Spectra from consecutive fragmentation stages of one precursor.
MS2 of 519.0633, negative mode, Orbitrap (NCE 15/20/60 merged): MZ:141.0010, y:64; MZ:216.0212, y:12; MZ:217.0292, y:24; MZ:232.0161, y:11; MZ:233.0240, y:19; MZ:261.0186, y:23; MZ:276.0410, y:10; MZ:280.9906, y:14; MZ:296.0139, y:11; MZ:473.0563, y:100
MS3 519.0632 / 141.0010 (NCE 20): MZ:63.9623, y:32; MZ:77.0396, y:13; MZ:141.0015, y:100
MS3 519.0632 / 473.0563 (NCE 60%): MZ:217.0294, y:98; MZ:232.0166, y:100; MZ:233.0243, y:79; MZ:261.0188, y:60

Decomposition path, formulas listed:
C23H20ClN2O8S-, minus C17H15ClN2O6 gives C6H5O2S-
C23H20ClN2O8S-, minus CH2O2 gives C22H18ClN2O6S-
Question: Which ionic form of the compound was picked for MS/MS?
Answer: [M+HCOO]-
Question: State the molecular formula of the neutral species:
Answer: C22H19ClN2O6S
Question: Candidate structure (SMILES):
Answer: COc1ccc(Cl)cc1N(CC(=O)Nc1ccc2c(c1)OCO2)S(=O)(=O)c1ccccc1
